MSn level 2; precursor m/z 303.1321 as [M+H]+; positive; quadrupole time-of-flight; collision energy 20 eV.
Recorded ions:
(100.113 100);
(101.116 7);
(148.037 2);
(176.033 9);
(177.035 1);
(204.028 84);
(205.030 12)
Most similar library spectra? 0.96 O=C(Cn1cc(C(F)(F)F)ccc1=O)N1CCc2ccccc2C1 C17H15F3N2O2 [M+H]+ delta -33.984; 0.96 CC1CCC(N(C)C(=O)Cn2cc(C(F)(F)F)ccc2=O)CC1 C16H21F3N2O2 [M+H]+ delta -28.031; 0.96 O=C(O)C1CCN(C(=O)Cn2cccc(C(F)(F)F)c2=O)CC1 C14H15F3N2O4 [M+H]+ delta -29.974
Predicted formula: C14H17F3N2O2
Q: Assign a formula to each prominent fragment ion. 204.028 C8H5F3NO2+, 176.033 C7H5F3NO+, 100.113 C6H14N+
Which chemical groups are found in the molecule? amide, pyridine, piperidine, trifluoromethyl
Connectivity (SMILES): c1cc(=O)n(CC(=O)N2CCCC(C)C2)cc1C(F)(F)F
